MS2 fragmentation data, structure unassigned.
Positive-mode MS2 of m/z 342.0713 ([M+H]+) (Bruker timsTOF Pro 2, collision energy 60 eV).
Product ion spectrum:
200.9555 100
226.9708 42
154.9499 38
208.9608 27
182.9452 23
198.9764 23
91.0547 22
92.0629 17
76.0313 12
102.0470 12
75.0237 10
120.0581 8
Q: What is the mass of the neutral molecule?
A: 341.0627
Q: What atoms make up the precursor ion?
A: C15H21BrNO3+
Q: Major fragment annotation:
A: 226.9708 C9H8BrO2+, 200.9555 C7H6BrO2+, 154.9499 C6H4Br+
Q: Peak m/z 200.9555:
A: C7H6BrO2+
Q: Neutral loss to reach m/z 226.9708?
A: C6H13NO
Q: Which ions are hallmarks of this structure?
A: 91.0547 = benzyl/tropylium
Q: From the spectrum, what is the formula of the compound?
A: C15H20BrNO3
Q: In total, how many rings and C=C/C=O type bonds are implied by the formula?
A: 6
Q: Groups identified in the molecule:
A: alcohol, secondary amine, benzene ring, aryl bromide
Q: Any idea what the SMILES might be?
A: Brc1cc(CNCC2(O)CCCC2)cc2c1OCCO2
Q: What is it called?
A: 1-({[(8-bromo-2,3-dihydro-1,4-benzodioxin-6-yl)methyl]amino}methyl)cyclopentan-1-ol
